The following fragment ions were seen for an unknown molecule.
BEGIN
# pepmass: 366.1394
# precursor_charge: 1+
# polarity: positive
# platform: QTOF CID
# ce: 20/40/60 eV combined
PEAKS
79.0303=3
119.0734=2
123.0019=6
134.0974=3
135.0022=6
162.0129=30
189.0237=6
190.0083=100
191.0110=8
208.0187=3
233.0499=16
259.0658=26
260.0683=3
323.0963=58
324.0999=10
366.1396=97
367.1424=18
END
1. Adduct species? [M+H]+
2. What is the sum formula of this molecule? C19H19N5OS
3. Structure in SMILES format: Cc1ccccc1N1CCN(C(=O)c2csc(-c3cnccn3)n2)CC1
